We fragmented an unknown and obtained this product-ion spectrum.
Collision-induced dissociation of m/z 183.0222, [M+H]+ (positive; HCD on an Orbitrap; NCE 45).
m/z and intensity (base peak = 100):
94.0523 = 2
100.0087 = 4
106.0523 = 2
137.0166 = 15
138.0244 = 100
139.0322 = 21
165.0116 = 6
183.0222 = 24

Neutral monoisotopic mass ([M+H]+): 183.0222 - 1.0073 = 182.0149 Da
Neutral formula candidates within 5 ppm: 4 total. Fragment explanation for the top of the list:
C7H6N2O2S -0.4 ppm, 100%
C6H8ClFO3 +1.8 ppm, 85%
C5H8FO4P +2.7 ppm, 0%
C7H3F5 -3.1 ppm, 0%
Note: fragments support C7H6N2O2S best. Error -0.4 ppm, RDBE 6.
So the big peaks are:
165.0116 C7H5N2OS+, loss of water (H2O)
139.0322 C6H7N2S+, loss of carbon dioxide (CO2)
138.0244 C6H6N2S+, loss of CHO2
137.0166 C6H5N2S+, loss of formic acid (or H2O + CO) (CH2O2)
Possible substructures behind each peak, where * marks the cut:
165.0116 *C(=O)Cc1csc2nccn12
139.0322 *Cc1csc2nccn12
138.0244 *Cc1csc2nccn12
137.0166 *Cc1csc2nccn12
Verdict: 2-{imidazo[2,1-b][1,3]thiazol-3-yl}acetic acid, formula C7H6N2O2S, SMILES c1sc2nccn2c1CC(=O)O.
